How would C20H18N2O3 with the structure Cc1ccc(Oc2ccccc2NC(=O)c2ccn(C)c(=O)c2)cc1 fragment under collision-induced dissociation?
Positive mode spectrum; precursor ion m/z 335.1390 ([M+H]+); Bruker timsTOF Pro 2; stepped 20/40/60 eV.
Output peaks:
m/e: 335.1395 136.0399 80.0502 108.0448 109.0525 78.0344 317.1288 186.1032
I: 100 47 18 17 12 4 2 2
